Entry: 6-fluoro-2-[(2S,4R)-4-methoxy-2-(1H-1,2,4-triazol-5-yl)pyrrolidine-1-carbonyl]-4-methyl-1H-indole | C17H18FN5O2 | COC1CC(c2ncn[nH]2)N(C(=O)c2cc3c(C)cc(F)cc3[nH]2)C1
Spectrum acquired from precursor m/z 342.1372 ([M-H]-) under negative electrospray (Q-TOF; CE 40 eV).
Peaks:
"M/Z","RA"
"267.105","0.054"
"241.078","0.038"
"203.062","0.028"
"191.062","0.606"
"173.052","0.099"
"167.094","0.259"
"150.067","0.065"
"148.057","1.000"
"147.048","0.058"
"135.068","0.241"
"135.044","0.033"
"123.044","0.034"
"118.042","0.065"
"108.056","0.202"
"106.041","0.068"
"94.041","0.021"
